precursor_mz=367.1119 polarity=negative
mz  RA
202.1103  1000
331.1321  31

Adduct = [M+Cl]-
Candidate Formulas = C19H21FO4 (+0.3 ppm), C9H19F3N6O4 (+1.5 ppm), C15H20N6OS (+1.7 ppm), C14H24F4O2S (-2.5 ppm), C14H21F5O3 (+4.3 ppm); 54 CHNOPSFCl formulas within 10 ppm
Formula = C15H20N6OS
Fragments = 331.1321 C15H19N6OS-; 202.1103 C10H12N5-
Groups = urea, thioether, pyrrolidine, imidazole
Smiles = O=C(N1CCSCC1)N1CCC(Nc2ccc3nccn3n2)C1
Name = N-{imidazo[1,2-b]pyridazin-6-yl}-1-(thiomorpholine-4-carbonyl)pyrrolidin-3-amine
Instrument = Bruker timsTOF Pro 2
Collision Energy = 40 eV
Ccs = 188.6
